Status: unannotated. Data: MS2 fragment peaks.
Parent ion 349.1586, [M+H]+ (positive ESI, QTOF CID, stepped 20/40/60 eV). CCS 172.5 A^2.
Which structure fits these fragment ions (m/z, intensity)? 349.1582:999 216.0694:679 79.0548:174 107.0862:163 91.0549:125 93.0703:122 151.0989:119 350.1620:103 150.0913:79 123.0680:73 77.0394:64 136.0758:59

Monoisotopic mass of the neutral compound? 348.1508
The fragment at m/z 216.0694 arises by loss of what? C9H11N
Substructure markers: 77.0394 = phenyl
Top-ranked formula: C18H24N2O3S
Functional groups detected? urea, benzene ring, piperidine
Molecule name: 2,2-dioxo-N-(2-phenylprop-2-en-1-yl)-2lambda6-thia-7-azaspiro[4.5]decane-7-carboxamide
Assigned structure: C=C(CNC(=O)N1CCCC2(CCS(=O)(=O)C2)C1)c1ccccc1
